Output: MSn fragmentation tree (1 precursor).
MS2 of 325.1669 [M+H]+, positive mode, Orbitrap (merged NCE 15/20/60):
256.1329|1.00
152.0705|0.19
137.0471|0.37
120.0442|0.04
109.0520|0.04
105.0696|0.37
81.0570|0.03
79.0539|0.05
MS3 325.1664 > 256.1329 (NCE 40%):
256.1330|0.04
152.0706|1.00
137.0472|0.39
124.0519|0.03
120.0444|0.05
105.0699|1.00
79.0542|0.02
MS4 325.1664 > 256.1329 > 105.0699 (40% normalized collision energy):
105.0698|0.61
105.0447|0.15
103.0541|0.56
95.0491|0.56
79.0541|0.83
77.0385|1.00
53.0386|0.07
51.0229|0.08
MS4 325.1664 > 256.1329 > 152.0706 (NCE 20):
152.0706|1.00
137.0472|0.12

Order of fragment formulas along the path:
C18H21N4O2+ -(C2H3N3)-> C16H18NO2+ -(C8H9NO2)-> C8H9+
C18H21N4O2+ -(C2H3N3)-> C16H18NO2+ -(C8H8)-> C8H10NO2+
Q: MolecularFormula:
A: C18H20N4O2
Q: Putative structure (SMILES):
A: COc1cc(CNn2cnnc2)ccc1OCCc1ccccc1
